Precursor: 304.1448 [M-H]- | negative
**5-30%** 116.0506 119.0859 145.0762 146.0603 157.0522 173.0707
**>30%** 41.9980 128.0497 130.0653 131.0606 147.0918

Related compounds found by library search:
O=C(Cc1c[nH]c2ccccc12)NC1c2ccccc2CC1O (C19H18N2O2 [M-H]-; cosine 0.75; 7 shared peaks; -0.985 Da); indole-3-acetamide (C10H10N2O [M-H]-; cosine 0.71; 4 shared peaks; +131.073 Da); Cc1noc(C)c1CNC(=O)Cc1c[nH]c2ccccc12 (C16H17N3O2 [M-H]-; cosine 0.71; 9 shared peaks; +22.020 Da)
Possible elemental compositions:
C11H23N5O3S (-0.3 ppm), C14H19F4N3 (+1.9 ppm), C19H19N3O (-2.4 ppm), C13H24ClF4N (-4.1 ppm), C13H24ClN3O3 (+4.8 ppm); 10 CHNOPSFCl formulas within 5 ppm
Formula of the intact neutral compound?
C19H19N3O
What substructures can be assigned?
amide, benzene ring, indole
Molecular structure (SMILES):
Cc1ccc(C=NNC(=O)Cc2c[nH]c3ccccc23)c(C)c1
MS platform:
Orbitrap ID-X
Collision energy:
NCE 60
